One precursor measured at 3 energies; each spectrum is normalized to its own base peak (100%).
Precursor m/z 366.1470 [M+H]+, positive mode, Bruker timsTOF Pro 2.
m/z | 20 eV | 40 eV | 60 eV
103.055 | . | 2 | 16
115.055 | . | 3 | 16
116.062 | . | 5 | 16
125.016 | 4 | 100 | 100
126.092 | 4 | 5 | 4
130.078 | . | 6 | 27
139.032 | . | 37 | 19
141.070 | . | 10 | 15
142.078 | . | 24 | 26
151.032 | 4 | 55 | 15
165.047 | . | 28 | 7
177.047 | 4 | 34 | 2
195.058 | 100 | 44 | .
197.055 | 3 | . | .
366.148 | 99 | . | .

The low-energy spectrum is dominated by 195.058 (C11H12ClO+), the high-energy spectrum by 125.016 (C7H6Cl+).
Neutral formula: C19H24ClNO4. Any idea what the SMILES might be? O=C(O)C1CCC(NC(=O)C2(c3ccccc3Cl)CCOCC2)CC1.
